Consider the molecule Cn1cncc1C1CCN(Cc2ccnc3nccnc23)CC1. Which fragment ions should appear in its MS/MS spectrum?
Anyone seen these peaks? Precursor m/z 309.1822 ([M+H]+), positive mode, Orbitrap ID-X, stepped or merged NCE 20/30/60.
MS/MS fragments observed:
70.065 6 C4H8N+
83.060 6 C4H7N2+
95.060 6 C5H7N2+
109.076 40 C6H9N2+
110.084 4 C6H10N2+
121.076 3 C7H9N2+
123.091 8 C7H11N2+
132.055 14 C7H6N3+
135.091 8 C8H11N2+
137.107 5 C8H13N2+
146.071 61 C8H8N3+
162.066 6
164.118 100 C9H14N3+
169.063 5 C10H7N3+
173.082 3 C9H9N4+
176.118 10 C10H14N3+
178.134 6 C10H16N3+
184.087 3 C11H10N3+
228.124 3
309.182 51 C17H21N6+
